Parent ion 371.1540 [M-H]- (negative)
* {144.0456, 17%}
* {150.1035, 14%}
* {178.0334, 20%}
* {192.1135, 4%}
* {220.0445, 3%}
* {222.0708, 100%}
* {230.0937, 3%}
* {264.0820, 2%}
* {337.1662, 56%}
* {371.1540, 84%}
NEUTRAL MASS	372.1620
CANDIDATE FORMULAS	C19H24N4O2S (-1.9 ppm), C10H26FN8O2PS (-2.2 ppm), C18H29ClN2O2S (-6.9 ppm); 83 CHNOPSFCl formulas within 10 ppm
FORMULA	C19H24N4O2S
SMILES	Cc1cccc(NC(=O)CSCC(=O)Nc2c3c(nn2C)CCCC3)c1
INSTRUMENT	Bruker timsTOF Pro 2
COLLISION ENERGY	20 eV
CCS	191.4
